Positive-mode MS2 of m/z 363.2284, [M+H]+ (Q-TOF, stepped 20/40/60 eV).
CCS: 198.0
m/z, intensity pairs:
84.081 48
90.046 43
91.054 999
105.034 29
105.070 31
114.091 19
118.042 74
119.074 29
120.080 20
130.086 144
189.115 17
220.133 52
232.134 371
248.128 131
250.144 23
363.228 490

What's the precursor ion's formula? C20H31N2O4+
Major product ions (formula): 232.134 C14H18NO2+, 130.086 C6H12NO2+, 91.054 C7H7+
Can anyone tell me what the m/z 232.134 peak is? C14H18NO2+
Which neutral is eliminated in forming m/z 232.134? C6H13NO2
Is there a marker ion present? 105.034 = benzoyl; 91.054 = benzyl/tropylium
What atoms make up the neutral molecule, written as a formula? C20H30N2O4
Hydrogen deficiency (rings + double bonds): 7
Tentative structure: CCC(C)N(CC(=O)O)C(=O)c1ccc(CN2CC(C)OC(C)C2)cc1
What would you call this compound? 2-[N-(butan-2-yl)-1-{4-[(2,6-dimethylmorpholin-4-yl)methyl]phenyl}formamido]acetic acid
